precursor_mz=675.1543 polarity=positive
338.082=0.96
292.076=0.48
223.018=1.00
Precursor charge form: [2M+H]+. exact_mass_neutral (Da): 337.0732. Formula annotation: C14H15N3O5S. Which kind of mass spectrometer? Bruker timsTOF Pro 2. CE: 20/40/60 eV combined. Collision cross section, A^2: 237.9.
